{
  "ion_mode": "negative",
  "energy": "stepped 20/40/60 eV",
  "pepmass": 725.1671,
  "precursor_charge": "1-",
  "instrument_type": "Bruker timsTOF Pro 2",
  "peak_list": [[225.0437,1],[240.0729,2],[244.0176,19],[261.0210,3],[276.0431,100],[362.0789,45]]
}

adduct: [2M-H]-
formula: C18H18ClNO5
name: 4-[4-(2-chloro-6-methoxybenzamido)phenoxy]butanoic acid
smiles: COc1cccc(Cl)c1C(=O)Nc1ccc(OCCCC(=O)O)cc1
